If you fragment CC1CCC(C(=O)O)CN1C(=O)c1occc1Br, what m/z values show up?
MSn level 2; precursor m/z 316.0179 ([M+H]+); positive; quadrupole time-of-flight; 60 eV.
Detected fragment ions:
Tall, >30%	116.9339 [C3H2Br+] 172.9236 [C5H2BrO2+]
Medium, 5-30%	79.0547 [C6H7+] 128.9340 [C4H2Br+] 144.9286 [C4H2BrO+]
Short, <5%	77.0396 [C6H5+] 81.0703 [C6H9+]
